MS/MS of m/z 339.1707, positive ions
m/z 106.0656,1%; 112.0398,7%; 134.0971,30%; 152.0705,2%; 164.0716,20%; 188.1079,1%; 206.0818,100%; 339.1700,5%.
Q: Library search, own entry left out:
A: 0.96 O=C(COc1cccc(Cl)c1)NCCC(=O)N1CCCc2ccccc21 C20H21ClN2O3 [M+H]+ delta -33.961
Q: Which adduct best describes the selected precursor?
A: [M+H]+
Q: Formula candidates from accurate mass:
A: C20H22N2O3 (+1.1 ppm), C10H23FN8O2S (-4.3 ppm), C15H28FO5P (-7.1 ppm), C12H23FN4O6 (+9.6 ppm); 45 CHNOPSFCl formulas within 10 ppm
Q: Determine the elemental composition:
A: C20H22N2O3
Q: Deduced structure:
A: C1CCc2ccccc2N1C(=O)CCNC(=O)COc1ccccc1
Q: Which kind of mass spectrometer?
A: Bruker timsTOF Pro 2
Q: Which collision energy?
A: 20 eV
Q: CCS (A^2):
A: 188.2
